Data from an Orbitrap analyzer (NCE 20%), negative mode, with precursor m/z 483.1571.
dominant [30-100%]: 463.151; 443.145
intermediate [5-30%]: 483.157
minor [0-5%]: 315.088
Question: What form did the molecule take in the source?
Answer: [M-H]-
Question: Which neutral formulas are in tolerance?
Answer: C28H24N2O6 (+1.9 ppm), C16H31Cl2N8O3P (+2.1 ppm), C24H23F3N6S (-2.7 ppm), C18H36ClF2O6PS (+3.5 ppm), C23H30F2N2O3S2 (-4.6 ppm); 182 CHNOPSFCl formulas within 5 ppm
Question: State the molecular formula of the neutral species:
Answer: C24H23F3N6S
Question: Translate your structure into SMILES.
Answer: Cc1c(CN2CCC(Nc3ncnc4sc(CC(F)(F)F)cc34)CC2)ccc2[nH]c(C#N)cc12
